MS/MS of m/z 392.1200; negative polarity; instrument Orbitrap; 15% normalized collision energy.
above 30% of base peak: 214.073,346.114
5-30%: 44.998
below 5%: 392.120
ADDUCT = [M+HCOO]-
FORMULA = C15H17N5O5
NP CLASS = Alkaloids; Pseudoalkaloids; Purine alkaloids
NAME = Kinetin riboside
SMILES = OCC1OC(n2cnc3c(NCc4ccco4)ncnc32)C(O)C1O
